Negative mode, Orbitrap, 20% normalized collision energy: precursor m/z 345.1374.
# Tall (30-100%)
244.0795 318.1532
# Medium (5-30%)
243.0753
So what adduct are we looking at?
[M+Cl]-
Neutral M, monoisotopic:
310.1681
Which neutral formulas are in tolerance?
C19H22N2O2 (-0.4 ppm), C11H26N4O4S (+1.7 ppm), C14H22F4N2O (+3.8 ppm); 13 CHNOPSFCl formulas within 5 ppm
Deduce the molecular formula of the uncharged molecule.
C19H22N2O2
Proposed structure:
Cc1cccc(C(=O)NCC(C)NC(=O)c2cccc(C)c2)c1
